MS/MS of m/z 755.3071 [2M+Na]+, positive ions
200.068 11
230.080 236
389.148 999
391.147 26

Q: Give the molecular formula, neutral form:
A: C21H22N2O4
Q: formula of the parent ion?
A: C42H44N4NaO8+
Q: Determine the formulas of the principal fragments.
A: 389.148 C21H22N2NaO4+; 230.080 C11H13NNaO3+
Q: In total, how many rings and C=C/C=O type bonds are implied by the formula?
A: 12
Q: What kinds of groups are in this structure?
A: carboxylic acid, amide, benzene ring
Q: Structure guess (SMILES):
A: O=C(NCC(=O)N1CCc2ccccc2C1C(=O)O)c1cc(C)cc(C)c1
Q: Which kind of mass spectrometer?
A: Bruker timsTOF Pro 2
Q: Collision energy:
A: 40 eV
Q: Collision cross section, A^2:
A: 258.2
